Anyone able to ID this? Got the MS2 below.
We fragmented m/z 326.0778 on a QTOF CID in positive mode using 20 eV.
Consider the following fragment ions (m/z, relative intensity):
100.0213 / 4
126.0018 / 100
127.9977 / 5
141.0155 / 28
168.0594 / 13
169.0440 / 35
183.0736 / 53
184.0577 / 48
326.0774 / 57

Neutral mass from [M+H]+: 326.0778 - 1.0073 = 325.0705 Da.
Of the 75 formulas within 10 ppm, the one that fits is C14H13F2N3O2S (+2.7 ppm, RDBE 9).
Product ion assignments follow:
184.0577 C9H8F2NO+, loss of C5H6N2OS
183.0736 C9H9F2N2+, loss of C5H5NO2S
168.0594 C7H10N3S+, loss of C7H4F2O2
141.0155 C7H3F2O+, loss of C7H11N3OS
100.0213 C4H6NS+, loss of C10H8F2N2O2
The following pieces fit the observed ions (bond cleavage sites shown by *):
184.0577 *CCNC(=O)c1ccc(F)cc1F
141.0155 *C(=O)c1ccc(F)cc1F
100.0213 *c1scnc1C
What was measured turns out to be Cc1ncsc1C(=O)NCCNC(=O)c1ccc(F)cc1F, i.e. C14H13F2N3O2S.
